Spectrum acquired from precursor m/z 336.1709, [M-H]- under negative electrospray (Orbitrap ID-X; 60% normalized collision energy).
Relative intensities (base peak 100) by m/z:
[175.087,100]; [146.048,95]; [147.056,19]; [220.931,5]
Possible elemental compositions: C15H24ClN7 (0.0 ppm), C13H20FN9O (+2.1 ppm), C20H23N3O2 (-2.5 ppm); 15 CHNOPSFCl formulas within 5 ppm
Write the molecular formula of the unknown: C20H23N3O2
Q: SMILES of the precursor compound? CCN1C(=O)Cc2cc(NC(=O)NCCCc3ccccc3)ccc21
